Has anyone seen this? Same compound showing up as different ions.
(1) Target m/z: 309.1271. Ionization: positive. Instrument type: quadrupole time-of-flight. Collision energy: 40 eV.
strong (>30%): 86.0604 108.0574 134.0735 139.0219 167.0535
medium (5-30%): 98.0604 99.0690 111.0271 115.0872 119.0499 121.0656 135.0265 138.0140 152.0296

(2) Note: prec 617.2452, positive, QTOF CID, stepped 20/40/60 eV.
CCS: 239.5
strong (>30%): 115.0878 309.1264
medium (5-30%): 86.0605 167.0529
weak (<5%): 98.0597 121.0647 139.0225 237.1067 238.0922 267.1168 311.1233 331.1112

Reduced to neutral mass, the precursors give 308.1198 from 309.1271 as [M+H]+, 308.1190 from 617.2452 as [2M+H]+.
- Neutral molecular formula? C15H20N2O3S
- Determine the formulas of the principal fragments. from the [2M+H]+ precursor, 309.1264 C15H21N2O3S+; 167.0529 C9H11OS+; 115.0878 C5H11N2O+; 86.0605 C4H8NO+
- Candidate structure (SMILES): COc1ccc(SC(C)C(=O)N2CCNC(=O)CC2)cc1
